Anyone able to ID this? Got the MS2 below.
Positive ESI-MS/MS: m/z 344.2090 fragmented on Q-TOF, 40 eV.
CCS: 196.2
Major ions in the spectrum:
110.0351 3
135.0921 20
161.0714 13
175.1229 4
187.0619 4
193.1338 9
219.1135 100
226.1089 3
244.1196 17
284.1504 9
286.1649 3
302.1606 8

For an [M+H]+ ion, the uncharged species has mass 344.2090 - 1.0073 = 343.2017 Da.
Searched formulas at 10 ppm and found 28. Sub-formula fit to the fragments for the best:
C9H27FN9O2P +2.3 ppm, 77%
C18H25N5O2 +2.6 ppm, 100%
C18H33NOS2 +4.0 ppm, 73%
C13H26ClN9 +5.1 ppm, 92%
Going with C18H25N5O2 here - most fragments fit it, +2.6 ppm off, RDBE 9.
Fragment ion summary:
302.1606 C15H20N5O2+, loss of propene (C3H6)
284.1504 C15H18N5O+, loss of C3H8O
244.1196 C12H14N5O+, loss of C6H12O
219.1135 C12H15N2O2+, loss of C6H11N3
193.1338 C11H17N2O+, loss of C7H9N3O
187.0619 C9H7N4O+, loss of C9H19NO
175.1229 C11H15N2+, loss of C7H11N3O2
161.0714 C9H9N2O+, loss of C9H17N3O
135.0921 C8H11N2+, loss of C10H15N3O2
For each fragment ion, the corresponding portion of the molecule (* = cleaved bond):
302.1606 *n1nccc1NC(=O)c1ccc(N2CC(C)OC(C)C2)nc1
244.1196 *N(*)c1ccc(C(=O)Nc2ccnn2C(C)C)cn1
219.1135 *C(=O)c1ccc(N2CC(C)OC(C)C2)nc1
193.1338 *c1ccc(N2CC(C)OC(C)C2)nc1
Conclusion: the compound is CC1CN(c2ccc(C(=O)Nc3ccnn3C(C)C)cn2)CC(C)O1, formula C18H25N5O2.
